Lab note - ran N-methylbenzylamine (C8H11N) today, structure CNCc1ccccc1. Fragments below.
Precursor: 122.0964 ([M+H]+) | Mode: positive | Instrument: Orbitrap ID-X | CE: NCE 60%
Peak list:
1) [65.038,43]
2) [91.054,100]
